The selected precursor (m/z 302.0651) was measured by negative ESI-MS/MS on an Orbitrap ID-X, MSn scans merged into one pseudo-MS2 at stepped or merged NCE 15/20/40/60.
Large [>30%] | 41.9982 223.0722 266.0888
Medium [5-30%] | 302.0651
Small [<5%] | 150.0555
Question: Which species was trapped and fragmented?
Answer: [M+Cl]-
Question: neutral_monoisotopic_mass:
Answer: 267.0968
Question: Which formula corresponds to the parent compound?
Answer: C10H13N5O4
Question: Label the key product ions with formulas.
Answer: 266.0888 C10H12N5O4-, 223.0722 C10H11N2O4-, 41.9982 CNO-
Question: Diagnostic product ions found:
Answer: 41.9982 = cyanate
Question: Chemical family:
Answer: Nucleosides, nucleotides, and analogues > Pyrimidine nucleosides > Pyrimidine 2,3-dideoxyribonucleosides
Question: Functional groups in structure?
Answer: alcohol; pyrimidine
Question: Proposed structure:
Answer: Cc1cn(C2CC(N=[N+]=[N-])C(CO)O2)c(=O)[nH]c1=O
Question: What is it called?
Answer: zidovudine [azt]
